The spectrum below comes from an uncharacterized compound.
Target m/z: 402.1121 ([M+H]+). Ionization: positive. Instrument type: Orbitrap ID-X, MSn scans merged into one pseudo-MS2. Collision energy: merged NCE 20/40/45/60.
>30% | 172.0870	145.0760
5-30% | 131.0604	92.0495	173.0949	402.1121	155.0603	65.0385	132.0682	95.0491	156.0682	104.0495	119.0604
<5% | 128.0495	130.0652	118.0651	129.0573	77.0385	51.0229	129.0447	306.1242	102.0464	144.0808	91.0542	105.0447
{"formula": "C19H19N3O5S", "groups": "ester; methoxy; sulfonamide; benzene ring; pyrazole", "smiles": "COC(=O)c1ccc(S(=O)(=O)Nc2cc(C)nn2-c2ccccc2)cc1OC"}
